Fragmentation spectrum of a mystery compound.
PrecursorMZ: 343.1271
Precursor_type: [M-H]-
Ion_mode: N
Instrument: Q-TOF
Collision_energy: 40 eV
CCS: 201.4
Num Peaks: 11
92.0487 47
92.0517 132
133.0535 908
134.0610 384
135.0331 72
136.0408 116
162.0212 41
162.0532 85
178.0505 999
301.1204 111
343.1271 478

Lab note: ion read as [M-H]-, so M = 343.1271 + 1.0073 = 344.1344 Da.
Formula: C16H19F3N2O3, -1.2 ppm, RDBE 7 (one of 72 candidates at 10 ppm).
Fragment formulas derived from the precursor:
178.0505 C9H8NO3-, loss of C7H10F3N
162.0532 C7H7F3N-, loss of C9H11NO3
136.0408 C7H6NO2-, loss of C9H12F3NO
134.0610 C8H8NO-, loss of C8H10F3NO2
133.0535 C8H7NO-, loss of C8H11F3NO2
Fragment-to-structure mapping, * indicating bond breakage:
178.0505 *OC(=O)c1ccc(NC(C)=O)cc1
136.0408 *Nc1ccc(C(=O)O*)cc1
134.0610 *c1ccc(NC(C)=O)cc1
133.0535 *c1ccc(NC(C)=O)cc1
The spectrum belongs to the C16H19F3N2O3 compound N(C(C)=O)c1ccc(C(=O)OC2CCN(CC(F)(F)F)CC2)cc1.
